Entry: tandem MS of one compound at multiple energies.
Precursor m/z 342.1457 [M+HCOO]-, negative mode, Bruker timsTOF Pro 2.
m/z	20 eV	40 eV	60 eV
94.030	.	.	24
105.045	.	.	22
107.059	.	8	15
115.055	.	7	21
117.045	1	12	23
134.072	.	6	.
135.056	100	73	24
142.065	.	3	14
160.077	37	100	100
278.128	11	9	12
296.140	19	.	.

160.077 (C10H10NO-) becomes the base peak at high energy, while 135.056 (C7H7N2O-) holds that role at low energy.
Formula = C17H19N3O2
Smiles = O=C(NC1CC(O)C1n1cccn1)C1Cc2ccccc2C1
